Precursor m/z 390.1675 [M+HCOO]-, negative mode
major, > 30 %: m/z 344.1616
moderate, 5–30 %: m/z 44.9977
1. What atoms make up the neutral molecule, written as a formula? C18H23N3O4
2. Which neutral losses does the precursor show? CH2O2 (formic acid from the adduct) to 344.1616
3. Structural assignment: CCC1(CC)NC(=O)N(CC(=O)N2CCc3ccc(O)cc3C2)C1=O
4. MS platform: Orbitrap ID-X
5. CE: NCE 15%
